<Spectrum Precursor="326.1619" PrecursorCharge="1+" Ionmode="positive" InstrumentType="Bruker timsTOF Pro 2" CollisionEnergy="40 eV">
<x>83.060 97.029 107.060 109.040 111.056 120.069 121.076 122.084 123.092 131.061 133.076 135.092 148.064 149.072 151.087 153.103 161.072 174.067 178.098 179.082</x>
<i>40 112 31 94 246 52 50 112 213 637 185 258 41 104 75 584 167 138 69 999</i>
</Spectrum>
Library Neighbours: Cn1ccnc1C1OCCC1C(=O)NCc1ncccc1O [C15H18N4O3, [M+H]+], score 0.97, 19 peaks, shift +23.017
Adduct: [M+H]+
Formula: C17H19N5O2
Fragments: 179.082 C9H11N2O2+, 153.103 C8H13N2O+, 135.092 C8H11N2+, 131.061 C8H7N2+, 111.056 C5H7N2O+
Rdbe: 11
Smiles: Cn1ccnc1C1OCCC1C(=O)NCc1nc2ccccc2[nH]1
